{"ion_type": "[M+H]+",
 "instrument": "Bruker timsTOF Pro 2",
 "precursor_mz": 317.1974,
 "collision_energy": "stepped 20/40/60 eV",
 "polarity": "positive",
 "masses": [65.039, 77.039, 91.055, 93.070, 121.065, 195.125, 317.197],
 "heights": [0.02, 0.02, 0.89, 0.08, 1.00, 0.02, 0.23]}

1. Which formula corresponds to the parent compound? C17H24N4O2
2. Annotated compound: 5-{1-[(2-methoxyphenyl)methyl]piperidin-3-yl}-N,N-dimethyl-1,2,4-oxadiazol-3-amine
3. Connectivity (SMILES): COc1ccccc1CN1CCCC(c2nc(N(C)C)no2)C1
